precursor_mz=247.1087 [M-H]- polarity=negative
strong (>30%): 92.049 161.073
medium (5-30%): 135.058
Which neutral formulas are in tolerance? C11H18F2N2S (+0.4 ppm), C13H16N2O3 (-0.5 ppm), C10H17FN2O4 (-5.1 ppm), C13H19ClF2 (+6.6 ppm), C11H21O4P (-7.1 ppm); 10 CHNOPSFCl formulas within 10 ppm. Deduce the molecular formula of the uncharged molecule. C13H16N2O3. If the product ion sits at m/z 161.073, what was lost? C4H6O2. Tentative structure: Cc1cc(C(=O)NC2CC(CC(=O)O)C2)ccn1. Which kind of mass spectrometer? Bruker timsTOF Pro 2. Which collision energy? 40 eV. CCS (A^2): 178.9.
